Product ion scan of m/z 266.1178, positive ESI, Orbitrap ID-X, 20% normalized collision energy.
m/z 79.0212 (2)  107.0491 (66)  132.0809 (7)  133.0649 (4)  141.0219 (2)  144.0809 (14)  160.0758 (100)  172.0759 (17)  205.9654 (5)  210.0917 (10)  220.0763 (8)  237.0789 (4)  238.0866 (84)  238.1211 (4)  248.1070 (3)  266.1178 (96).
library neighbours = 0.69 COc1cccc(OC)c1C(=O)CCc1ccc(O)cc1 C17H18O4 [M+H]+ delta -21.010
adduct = [M+H]+
candidate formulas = C17H15NO2 (+0.9 ppm), C10H15N7S (-1.7 ppm), C11H21Cl2N3 (-2.8 ppm); 11 CHNOPSFCl formulas within 5 ppm
formula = C17H15NO2
smiles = CCOc1ccccc1C=C1C(=O)Nc2ccccc21
